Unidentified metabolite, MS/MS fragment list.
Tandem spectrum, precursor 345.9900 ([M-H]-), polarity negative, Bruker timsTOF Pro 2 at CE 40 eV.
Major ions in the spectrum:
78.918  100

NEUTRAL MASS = 346.9969
PRECURSOR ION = C13H11BrF2NO3-
FRAGMENTS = 78.918 Br-
DIAGNOSTIC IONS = 78.918 = bromide
FORMULA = C13H12BrF2NO3
RDBE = 7
GROUPS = carboxylic acid, amide, benzene ring, aryl bromide
SMILES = CC1(CNC(=O)c2cc(Br)cc(C(=O)O)c2)CC1(F)F
